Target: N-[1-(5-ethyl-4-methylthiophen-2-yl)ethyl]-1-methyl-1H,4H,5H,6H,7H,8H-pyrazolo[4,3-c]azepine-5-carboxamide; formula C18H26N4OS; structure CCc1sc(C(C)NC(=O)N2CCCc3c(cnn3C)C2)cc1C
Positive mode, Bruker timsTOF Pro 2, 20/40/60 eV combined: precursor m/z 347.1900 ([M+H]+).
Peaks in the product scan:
347.190 0.19
221.140 0.24
178.098 0.75
153.074 1.00
152.119 0.07
138.050 0.10
125.042 0.12
109.076 0.91
Collision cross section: 181.9
